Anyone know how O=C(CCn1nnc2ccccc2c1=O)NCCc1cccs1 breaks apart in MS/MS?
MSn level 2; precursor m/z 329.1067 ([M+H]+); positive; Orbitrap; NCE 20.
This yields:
peak(111.0261, 1.00)
peak(182.0635, 0.52)
peak(146.0599, 0.13)
peak(148.0756, 0.05)
peak(130.0650, 0.05)
peak(174.0551, 0.04)
peak(181.0794, 0.04)
peak(213.0370, 0.03)
